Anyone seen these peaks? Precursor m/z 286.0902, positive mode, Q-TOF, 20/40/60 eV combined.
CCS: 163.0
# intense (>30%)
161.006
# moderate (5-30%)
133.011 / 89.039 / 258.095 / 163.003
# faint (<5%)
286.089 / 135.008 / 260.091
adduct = [M+H-NH3]+
formula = C16H18N2O2S
smiles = O=C(c1csc2ccccc12)N(C)C1(C(N)=O)CCCC1
